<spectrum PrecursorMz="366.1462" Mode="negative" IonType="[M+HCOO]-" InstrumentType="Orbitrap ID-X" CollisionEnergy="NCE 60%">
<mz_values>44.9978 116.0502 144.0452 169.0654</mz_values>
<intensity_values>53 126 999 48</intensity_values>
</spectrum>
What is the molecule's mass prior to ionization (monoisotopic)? 321.1477. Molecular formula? C19H19N3O2. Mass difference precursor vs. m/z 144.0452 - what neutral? C11H14N2O3. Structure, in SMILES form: CN(CCNC(=O)c1cc(=O)[nH]c2ccccc12)c1ccccc1.
